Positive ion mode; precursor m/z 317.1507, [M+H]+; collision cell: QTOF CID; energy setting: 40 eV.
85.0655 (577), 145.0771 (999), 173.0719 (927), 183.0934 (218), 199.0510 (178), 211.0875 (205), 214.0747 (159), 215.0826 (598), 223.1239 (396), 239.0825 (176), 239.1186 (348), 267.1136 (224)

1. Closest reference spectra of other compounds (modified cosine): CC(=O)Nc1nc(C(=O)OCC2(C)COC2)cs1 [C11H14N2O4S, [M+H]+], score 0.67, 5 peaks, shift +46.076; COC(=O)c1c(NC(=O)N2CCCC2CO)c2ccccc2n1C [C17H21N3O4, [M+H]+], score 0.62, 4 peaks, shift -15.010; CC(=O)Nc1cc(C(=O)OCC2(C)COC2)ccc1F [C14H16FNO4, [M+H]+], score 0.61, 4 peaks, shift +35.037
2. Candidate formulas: C10H26ClN4O3P (+1.0 ppm), C15H25FN2S2 (-2.8 ppm), C17H20N2O4 (+3.5 ppm), C7H19ClF2N10 (-5.2 ppm), C12H26FO6P (-5.3 ppm); 46 CHNOPSFCl formulas within 10 ppm
3. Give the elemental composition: C17H20N2O4
4. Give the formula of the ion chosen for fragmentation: C17H21N2O4+
5. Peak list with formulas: 267.1136 C16H15N2O2+, 239.1186 C15H15N2O+, 223.1239 C15H15N2+, 215.0826 C12H11N2O2+, 183.0934 C12H11N2+, 173.0719 C10H9N2O+, 145.0771 C9H9N2+, 85.0655 C5H9O+
6. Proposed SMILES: COC(=O)c1c(NC(=O)C2CCCCO2)c2ccccc2n1C
7. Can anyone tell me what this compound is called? methyl 1-methyl-3-(oxane-2-amido)-1H-indole-2-carboxylate
